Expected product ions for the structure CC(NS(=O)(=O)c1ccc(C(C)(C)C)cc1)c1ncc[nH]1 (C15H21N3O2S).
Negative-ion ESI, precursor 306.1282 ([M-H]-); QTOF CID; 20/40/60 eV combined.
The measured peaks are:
212.0752 100
196.0442 10
148.1132 9
132.0814 4
